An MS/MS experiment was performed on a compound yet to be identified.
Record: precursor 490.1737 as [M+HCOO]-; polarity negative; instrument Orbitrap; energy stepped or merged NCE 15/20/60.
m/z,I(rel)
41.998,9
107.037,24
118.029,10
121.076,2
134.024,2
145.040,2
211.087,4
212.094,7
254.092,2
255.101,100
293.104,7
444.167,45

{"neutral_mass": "445.1750", "precursor_ion": "C25H24N5O6-", "neutral_losses": "CH2O2 (formic acid from the adduct) to 444.167", "formula": "C24H23N5O4", "rdbe": "16", "smiles": "COc1ccc(-c2nnc(COc3ccc(NC(=O)c4n[nH]c5c4CCCC5)cc3)o2)cc1", "name": "N-(4-{[5-(4-methoxyphenyl)-1,3,4-oxadiazol-2-yl]methoxy}phenyl)-4,5,6,7-tetrahydro-1H-indazole-3-carboxamide"}
